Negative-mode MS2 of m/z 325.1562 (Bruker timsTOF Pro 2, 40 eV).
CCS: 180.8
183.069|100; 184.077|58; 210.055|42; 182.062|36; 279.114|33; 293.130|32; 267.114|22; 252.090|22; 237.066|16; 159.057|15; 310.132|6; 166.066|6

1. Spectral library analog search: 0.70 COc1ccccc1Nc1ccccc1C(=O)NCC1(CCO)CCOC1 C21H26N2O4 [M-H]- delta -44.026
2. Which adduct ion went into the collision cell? [M-H]-
3. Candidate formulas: C12H22N8OS (-0.8 ppm), C19H22N2O3 (+1.3 ppm), C15H18N8O (+9.6 ppm), C14H20F2N6O (-9.8 ppm); 39 CHNOPSFCl formulas within 10 ppm
4. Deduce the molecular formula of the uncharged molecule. C19H22N2O3
5. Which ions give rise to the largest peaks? 210.055 C13H8NO2-, 184.077 C12H10NO-, 183.069 C12H9NO-
6. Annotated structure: COc1ccccc1Nc1ccccc1C(=O)NC1CC(CO)C1
